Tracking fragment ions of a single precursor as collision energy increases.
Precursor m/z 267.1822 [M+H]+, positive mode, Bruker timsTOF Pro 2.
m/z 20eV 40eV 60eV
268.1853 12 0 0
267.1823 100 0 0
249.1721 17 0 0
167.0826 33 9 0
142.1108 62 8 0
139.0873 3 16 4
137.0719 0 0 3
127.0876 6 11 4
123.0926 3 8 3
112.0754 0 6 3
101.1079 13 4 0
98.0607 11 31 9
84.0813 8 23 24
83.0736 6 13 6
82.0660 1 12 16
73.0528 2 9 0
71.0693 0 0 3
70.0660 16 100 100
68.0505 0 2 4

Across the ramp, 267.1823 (C13H23N4O2+) is the base peak at the low end and 70.0660 (C4H8N+) at the high end.
Q: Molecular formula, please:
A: C13H22N4O2
Q: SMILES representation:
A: Cc1nn(C)c(C)c1OCC(=O)N1CCCC1CN
